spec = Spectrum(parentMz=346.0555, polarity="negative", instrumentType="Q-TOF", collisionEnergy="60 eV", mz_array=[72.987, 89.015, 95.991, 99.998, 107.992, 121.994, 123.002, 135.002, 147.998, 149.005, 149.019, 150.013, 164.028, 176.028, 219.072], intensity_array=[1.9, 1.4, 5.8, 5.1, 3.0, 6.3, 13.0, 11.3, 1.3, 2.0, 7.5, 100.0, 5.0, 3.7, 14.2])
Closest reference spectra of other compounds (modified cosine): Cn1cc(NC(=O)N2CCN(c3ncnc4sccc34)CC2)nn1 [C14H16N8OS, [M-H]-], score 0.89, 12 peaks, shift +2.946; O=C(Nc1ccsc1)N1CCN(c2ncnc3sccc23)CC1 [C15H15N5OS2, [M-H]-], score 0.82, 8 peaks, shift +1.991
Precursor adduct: [M-H]-
Which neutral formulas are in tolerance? C11H13F4NO7 (-0.1 ppm), C13H13N7OS2 (+1.4 ppm), C18H7F2N5O (+2.6 ppm), C15H11F2N5OS (-7.1 ppm), C10H14ClF4N5S (+9.6 ppm); 97 CHNOPSFCl formulas within 10 ppm
Formula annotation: C13H13N7OS2
Product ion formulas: 219.072 C10H11N4S-, 176.028 C8H6N3S-, 164.028 C7H6N3S-, 150.013 C6H4N3S-, 149.019 C7H5N2S-, 135.002 C6H3N2S-, 99.998 C2H2N3S-
Annotated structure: O=C(Nc1cnsn1)N1CCN(c2ncnc3sccc23)CC1
